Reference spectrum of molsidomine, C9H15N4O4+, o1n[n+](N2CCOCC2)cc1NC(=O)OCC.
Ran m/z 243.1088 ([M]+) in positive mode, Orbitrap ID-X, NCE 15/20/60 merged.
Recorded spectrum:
86.060 100 C4H8NO+
56.049 88 C3H6N+
41.026 3 C2H3N+
